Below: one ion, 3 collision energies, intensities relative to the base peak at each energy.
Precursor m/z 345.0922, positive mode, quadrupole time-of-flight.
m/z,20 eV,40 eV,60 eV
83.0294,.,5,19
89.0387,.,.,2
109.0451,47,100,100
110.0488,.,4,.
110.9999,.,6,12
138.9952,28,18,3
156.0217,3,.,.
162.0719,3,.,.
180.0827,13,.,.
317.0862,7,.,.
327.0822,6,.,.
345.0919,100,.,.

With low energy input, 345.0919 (C17H15ClFN4O+) is the prominent product ion; with high energy input, 109.0451 (C7H6F+) is.
How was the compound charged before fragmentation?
[M+H]+
Key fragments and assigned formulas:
138.9952 C7H4ClO+; 110.9999 C6H4Cl+; 109.0451 C7H6F+
Formula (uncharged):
C17H14ClFN4O
In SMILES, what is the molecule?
Cc1c(NC(=O)c2cccc(Cl)c2)nnn1Cc1ccccc1F
